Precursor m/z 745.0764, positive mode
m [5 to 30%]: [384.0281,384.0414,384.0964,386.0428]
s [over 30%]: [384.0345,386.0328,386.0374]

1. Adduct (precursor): [2M+Na]+
2. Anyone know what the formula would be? C14H11ClF3N3O3
3. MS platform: Bruker timsTOF Pro 2
4. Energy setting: 40 eV
